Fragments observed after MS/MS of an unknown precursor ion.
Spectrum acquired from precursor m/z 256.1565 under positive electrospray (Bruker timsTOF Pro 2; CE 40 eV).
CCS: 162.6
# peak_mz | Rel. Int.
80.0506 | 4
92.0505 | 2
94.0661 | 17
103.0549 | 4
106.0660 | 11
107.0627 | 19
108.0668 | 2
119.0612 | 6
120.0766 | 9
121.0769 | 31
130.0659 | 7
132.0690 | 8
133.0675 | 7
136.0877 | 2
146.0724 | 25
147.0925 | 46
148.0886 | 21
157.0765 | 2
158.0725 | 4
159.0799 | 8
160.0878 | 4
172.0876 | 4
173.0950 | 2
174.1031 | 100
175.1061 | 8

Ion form [M+H-H2O]+; neutral M computed as 256.1565 + 17.0033 = 273.1598.
Got 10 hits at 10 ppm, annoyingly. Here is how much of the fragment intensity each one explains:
C11H20FN5O2 -1.2 ppm, 48%
C12H24N3O2P -3.0 ppm, 48%
C14H19N5O +3.0 ppm, 87%
C8H21F2N5O3 -5.3 ppm, 28%
C11H23N5OS -9.3 ppm, 45%
Selected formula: C14H19N5O (error +3.0 ppm, RDBE 8).
Formulas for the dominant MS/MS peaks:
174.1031 C10H12N3+, loss of C4H6N2
160.0878 C9H10N3+, loss of C5H8N2
159.0799 C9H9N3+, loss of C5H9N2
158.0725 C9H8N3+, loss of C5H10N2
146.0724 C8H8N3+, loss of C6H10N2
The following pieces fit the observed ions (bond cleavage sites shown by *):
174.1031 *CNc1ncnc2c(C)cccc12
160.0878 *Nc1ncnc2c(C)cccc12
159.0799 *Nc1ncnc2c(C)cccc12
158.0725 *Nc1ncnc2c(C)cccc12
The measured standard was 3,3-dimethyl-1-{2-[(8-methylquinazolin-4-yl)amino]ethyl}urea (C14H19N5O), SMILES Cc1cccc2c(NCCNC(=O)N(C)C)ncnc12.
